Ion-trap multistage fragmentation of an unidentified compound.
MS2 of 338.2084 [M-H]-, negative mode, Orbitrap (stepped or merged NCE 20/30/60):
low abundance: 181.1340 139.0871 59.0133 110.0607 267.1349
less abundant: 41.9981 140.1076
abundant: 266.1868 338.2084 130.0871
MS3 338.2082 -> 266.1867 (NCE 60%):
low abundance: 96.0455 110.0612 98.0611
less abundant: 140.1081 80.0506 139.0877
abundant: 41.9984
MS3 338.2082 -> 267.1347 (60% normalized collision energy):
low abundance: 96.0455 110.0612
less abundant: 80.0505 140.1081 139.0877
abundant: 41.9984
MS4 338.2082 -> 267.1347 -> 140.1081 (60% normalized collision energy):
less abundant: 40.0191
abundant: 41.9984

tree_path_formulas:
C17H28N3O4- -(C3H4O2)-> C14H24N3O2-
C17H28N3O4- -(C4H9N)-> C13H19N2O4- -(C5H5NO3)-> C8H14NO-
1. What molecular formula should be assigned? C17H29N3O4
2. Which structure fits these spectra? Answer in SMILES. CC(C)N(CCC(=O)O)C(=O)C1CCCN(C(=O)N2CCCC2)C1
